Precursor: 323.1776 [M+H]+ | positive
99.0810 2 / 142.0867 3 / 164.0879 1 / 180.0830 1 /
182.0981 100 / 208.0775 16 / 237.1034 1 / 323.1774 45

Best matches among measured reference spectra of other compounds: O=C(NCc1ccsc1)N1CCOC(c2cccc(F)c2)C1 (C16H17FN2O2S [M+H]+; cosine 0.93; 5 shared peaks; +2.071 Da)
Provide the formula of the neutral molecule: C17H23FN2O3
What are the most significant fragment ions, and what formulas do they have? 208.0775 C11H11FNO2+, 182.0981 C10H13FNO+
Annotation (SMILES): O=C(NCC1CCOCC1)N1CCOC(c2cccc(F)c2)C1
What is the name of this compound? 2-(3-fluorophenyl)-N-[(oxan-4-yl)methyl]morpholine-4-carboxamide
Which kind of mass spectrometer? Bruker timsTOF Pro 2
Which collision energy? 20 eV
